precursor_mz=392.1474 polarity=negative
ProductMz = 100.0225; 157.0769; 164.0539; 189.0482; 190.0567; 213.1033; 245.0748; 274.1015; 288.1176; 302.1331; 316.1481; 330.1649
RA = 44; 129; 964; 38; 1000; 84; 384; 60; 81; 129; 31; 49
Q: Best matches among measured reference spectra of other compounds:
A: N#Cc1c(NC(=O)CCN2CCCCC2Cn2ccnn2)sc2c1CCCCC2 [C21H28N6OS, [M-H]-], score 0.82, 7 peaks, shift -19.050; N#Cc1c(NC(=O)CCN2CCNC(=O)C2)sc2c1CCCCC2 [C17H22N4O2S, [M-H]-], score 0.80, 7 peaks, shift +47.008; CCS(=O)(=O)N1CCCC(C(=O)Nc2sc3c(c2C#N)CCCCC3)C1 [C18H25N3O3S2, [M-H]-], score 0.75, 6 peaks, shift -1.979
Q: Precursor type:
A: [M-H]-
Q: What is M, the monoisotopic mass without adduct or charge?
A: 393.1545
Q: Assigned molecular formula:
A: C19H27N3O2S2
Q: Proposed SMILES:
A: CC1(C)CS(=O)CCN1CCC(=O)Nc1sc2c(c1C#N)CCCCC2
Q: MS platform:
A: Bruker timsTOF Pro 2
Q: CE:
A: 60 eV
Q: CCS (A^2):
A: 199.0
